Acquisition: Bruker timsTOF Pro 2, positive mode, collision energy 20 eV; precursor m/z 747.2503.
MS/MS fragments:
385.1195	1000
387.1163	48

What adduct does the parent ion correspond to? [2M+Na]+
Write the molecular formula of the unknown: C18H22N2O4S
Assigned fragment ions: 385.1195 C18H22N2NaO4S+
